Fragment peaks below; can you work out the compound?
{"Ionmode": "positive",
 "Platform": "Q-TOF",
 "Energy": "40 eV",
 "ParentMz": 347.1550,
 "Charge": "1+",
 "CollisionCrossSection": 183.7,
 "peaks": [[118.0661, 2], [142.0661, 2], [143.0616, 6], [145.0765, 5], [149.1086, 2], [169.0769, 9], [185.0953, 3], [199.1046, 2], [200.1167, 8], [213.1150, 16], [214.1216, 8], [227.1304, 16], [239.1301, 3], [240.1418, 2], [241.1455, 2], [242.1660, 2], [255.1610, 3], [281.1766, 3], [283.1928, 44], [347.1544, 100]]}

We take [M+H]+, so the intact neutral weighs 347.1550 - 1.0073 = 346.1477 Da.
67 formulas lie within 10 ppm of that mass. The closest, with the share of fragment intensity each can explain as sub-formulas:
C14H23FN4O3S +0.7 ppm, 84%
C15H27N2O3PS -0.8 ppm, 86%
C16H27ClN2O2S -1.3 ppm, 75%
C17H22N4O2S +4.0 ppm, 100%
C9H26N6O4S2 +5.9 ppm, 88%
Scoring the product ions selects C17H22N4O2S (mass error +4.0 ppm, RDBE 9).
Subformula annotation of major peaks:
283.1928 C17H23N4+, loss of sulfur dioxide (O2S)
227.1304 C13H15N4+, loss of C4H8O2S
213.1150 C12H13N4+, loss of C5H10O2S
169.0769 C11H9N2+, loss of C6H14N2O2S
145.0765 C9H9N2+, loss of C8H14N2O2S
143.0616 C9H7N2+, loss of C8H16N2O2S
Substructure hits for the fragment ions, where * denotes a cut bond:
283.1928 *CCN(CC(C)C*)c1cc(Nc2ccccc2)nc(C)n1
Assigned: 6-methyl-4-[2-methyl-6-(phenylamino)pyrimidin-4-yl]-1lambda6,4-thiazepane-1,1-dione / C17H22N4O2S / Cc1nc(Nc2ccccc2)cc(N2CCS(=O)(=O)CC(C)C2)n1
